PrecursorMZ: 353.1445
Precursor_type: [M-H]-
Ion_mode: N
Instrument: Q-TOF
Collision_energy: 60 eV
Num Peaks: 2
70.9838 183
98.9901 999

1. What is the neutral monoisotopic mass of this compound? 354.1514
2. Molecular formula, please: C19H22N4OS
3. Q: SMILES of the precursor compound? O=C(c1ccc(CSc2nnc[nH]2)cc1)N1CC2(CCC2)C1C1CC1
